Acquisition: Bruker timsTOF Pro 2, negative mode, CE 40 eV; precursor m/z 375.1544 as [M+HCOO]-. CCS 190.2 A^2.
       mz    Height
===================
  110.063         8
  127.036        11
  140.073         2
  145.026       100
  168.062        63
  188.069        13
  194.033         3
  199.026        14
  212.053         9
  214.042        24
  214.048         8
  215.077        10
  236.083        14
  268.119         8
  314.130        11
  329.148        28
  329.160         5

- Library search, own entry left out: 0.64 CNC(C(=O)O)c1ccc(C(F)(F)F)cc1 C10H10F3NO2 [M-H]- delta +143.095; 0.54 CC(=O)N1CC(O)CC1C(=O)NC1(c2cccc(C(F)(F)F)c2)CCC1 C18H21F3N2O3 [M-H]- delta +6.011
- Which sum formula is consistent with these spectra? C16H21F3N2O2
- In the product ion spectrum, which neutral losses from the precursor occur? CH2O2 (formic acid from the adduct) to 329.148
- Connectivity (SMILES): CC(NC(=O)NC1CCC(O)CC1)c1ccc(C(F)(F)F)cc1
